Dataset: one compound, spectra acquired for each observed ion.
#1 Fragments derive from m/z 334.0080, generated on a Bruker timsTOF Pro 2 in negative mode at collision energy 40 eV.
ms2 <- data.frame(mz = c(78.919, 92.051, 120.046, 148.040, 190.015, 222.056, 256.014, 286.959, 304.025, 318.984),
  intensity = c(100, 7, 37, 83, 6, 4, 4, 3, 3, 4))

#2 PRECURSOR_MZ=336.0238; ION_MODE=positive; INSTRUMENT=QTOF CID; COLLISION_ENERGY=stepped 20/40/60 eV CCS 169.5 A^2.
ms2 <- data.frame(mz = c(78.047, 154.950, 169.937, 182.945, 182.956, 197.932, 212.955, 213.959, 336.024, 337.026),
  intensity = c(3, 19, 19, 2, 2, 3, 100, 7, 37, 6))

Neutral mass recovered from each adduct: 335.0153 from 334.0080 as [M-H]-, 335.0165 from 336.0238 as [M+H]+.
1. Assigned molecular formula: C15H14BrNO3
2. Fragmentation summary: from the [M-H]- precursor, 318.984 C14H10BrNO3-; 148.040 C8H6NO2-; 120.046 C7H6NO-; 92.051 C6H6N-; 78.919 Br-
3. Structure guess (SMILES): COc1cc(Br)ccc1C(=O)Nc1ccc(O)cc1C
4. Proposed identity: 4-bromo-N-(4-hydroxy-2-methylphenyl)-2-methoxybenzamide
